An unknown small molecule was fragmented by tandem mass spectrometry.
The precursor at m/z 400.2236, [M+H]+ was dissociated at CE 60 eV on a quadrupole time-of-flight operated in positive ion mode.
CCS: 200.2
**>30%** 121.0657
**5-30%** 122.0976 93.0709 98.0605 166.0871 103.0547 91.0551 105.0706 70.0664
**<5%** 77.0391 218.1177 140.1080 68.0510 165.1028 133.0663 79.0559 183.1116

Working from [M+H]+: M = 400.2236 - 1.0073 = 399.2163 Da.
Exam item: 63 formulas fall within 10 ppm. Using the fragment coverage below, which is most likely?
C15H29N9O2S -0.4 ppm, 100%
C22H29N3O4 +1.3 ppm, 100%
C19H30FN3O5 -1.6 ppm, 100%
C17H30ClN7O2 +3.4 ppm, 100%
Fragment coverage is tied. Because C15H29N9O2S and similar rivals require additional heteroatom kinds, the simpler C22H29N3O4 is chosen (+1.3 ppm; RDBE 10).
Taking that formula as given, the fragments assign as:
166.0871 C9H12NO2+, loss of C13H18N2O2
122.0976 C8H12N+, loss of C14H18N2O4
121.0657 C8H9O+, loss of C14H21N3O3
105.0706 C8H9+, loss of C14H21N3O4
103.0547 C8H7+, loss of C14H23N3O4
98.0605 C5H8NO+, loss of C17H22N2O3
93.0709 C7H9+, loss of C15H21N3O4
91.0551 C7H7+, loss of C15H23N3O4; benzyl/tropylium
70.0664 C4H8N+, loss of C18H22N2O4; pyrrolinium (proline/pyrrolidine immonium)
The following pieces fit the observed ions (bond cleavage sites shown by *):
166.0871 *C(=O)N1CC2CC3CC2C1C3O
122.0976 *C1C2CC3CN(*)C1C3C2
121.0657 *Oc1ccc(C(*)C)cc1
105.0706 *c1ccc(C(*)C)cc1
Our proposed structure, CC(NC(=O)N1CC2CC3CC2C1C3O)c1ccc(OCC(=O)NC2CC2)cc1, matches the formula C22H29N3O4.
Can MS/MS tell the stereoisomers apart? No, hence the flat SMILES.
